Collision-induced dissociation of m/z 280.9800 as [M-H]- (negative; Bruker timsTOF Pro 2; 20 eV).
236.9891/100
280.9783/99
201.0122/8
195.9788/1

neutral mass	281.9866
candidate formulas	C7H10Cl2F2O5 (-0.2 ppm), C11H7ClN2O3S (+2.4 ppm), C10H7N2O4PS (+3.1 ppm), C6H8Cl2N6OS (+5.5 ppm), C13H8Cl2O3 (+7.9 ppm); 56 CHNOPSFCl formulas within 10 ppm
formula	C11H7ClN2O3S
groups	carboxylic acid, amide, benzene ring, thiazole, aryl chloride
name	3-chloro-5-(1,3-thiazole-4-amido)benzoic acid
smiles	O=C(O)c1cc(Cl)cc(NC(=O)c2cscn2)c1
